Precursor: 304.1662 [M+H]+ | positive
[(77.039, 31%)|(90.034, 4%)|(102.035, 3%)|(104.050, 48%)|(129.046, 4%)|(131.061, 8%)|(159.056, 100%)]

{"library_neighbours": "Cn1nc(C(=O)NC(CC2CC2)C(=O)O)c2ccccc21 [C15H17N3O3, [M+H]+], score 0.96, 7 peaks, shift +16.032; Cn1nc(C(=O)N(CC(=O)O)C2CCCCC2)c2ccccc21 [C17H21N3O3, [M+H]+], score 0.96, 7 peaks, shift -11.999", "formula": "C16H21N3O3", "precursor_ion": "C16H22N3O3+", "fragments": "159.056 C9H7N2O+; 131.061 C8H7N2+; 129.046 C8H5N2+; 102.035 C7H4N+; 77.039 C6H5+", "groups": "carboxylic acid, amide, benzene ring, pyrazole", "smiles": "Cn1nc(C(=O)N(CC(=O)O)CC(C)(C)C)c2ccccc21", "instrument": "Bruker timsTOF Pro 2", "collision_energy": "60 eV", "ccs": "169.9"}
